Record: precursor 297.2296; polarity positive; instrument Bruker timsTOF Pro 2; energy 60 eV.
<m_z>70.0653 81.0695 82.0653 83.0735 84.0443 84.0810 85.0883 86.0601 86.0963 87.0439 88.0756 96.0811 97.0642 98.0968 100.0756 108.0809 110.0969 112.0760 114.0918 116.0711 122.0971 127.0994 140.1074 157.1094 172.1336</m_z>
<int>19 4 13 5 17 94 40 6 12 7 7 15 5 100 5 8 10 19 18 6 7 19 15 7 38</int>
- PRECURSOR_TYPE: [M+H]+
- Candidate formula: C15H28N4O2
- Structure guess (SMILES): CCCn1c(C)nnc1CN1CC(COC)OC(C)(C)C1
